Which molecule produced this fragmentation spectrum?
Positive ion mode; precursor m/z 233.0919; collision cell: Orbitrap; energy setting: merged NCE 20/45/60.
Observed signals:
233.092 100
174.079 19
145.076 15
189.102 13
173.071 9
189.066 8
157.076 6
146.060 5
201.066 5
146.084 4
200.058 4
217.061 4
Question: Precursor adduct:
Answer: [M+H]+
Question: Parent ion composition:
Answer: C12H13N2O3+
Question: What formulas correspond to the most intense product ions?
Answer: 189.102 C11H13N2O+; 174.079 C10H10N2O+; 145.076 C9H9N2+
Question: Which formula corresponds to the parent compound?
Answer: C12H12N2O3
Question: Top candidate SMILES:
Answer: n1cc(C(=O)O)c(C)n1-c1ccccc1OC
